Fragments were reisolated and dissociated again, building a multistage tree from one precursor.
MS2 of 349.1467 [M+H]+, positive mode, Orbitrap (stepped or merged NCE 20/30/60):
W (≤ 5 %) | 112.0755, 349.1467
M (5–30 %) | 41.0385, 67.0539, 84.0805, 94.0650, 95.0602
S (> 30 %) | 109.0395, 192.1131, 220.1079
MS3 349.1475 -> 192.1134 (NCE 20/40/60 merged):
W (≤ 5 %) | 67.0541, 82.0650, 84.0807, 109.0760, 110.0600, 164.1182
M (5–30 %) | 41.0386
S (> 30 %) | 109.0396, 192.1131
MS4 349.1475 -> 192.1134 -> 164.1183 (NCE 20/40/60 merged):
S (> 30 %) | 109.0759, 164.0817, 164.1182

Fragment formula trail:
C17H19F2N4O2+ -(C7H5F2NO)-> C10H14N3O+ -(CO)-> C9H14N3+
1. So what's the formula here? C17H18F2N4O2
2. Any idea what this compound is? 3-(3-cyclopropyl-1,2,4-oxadiazol-5-yl)-N-(2,5-difluorophenyl)piperidine-1-carboxamide
3. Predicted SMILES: O=C(Nc1cc(F)ccc1F)N1CCCC(c2nc(C3CC3)no2)C1
